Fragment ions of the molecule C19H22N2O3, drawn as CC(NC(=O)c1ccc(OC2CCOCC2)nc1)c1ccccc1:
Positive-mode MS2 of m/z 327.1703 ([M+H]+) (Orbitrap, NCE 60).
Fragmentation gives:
43.0177=5%|55.0540=3%|57.0696=5%|67.0539=10%|78.0335=9%|96.0441=3%|105.0695=15%|120.0805=8%|122.0233=6%|124.0390=4%|139.0499=100%|243.1128=5%
